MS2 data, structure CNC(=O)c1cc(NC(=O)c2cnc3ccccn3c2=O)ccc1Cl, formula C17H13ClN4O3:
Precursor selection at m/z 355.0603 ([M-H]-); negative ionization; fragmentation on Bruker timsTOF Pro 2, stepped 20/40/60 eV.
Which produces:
strong (>30%): 117.046 145.041
medium (5-30%): 118.045 144.053 147.063 313.068
CCS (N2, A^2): 189.7
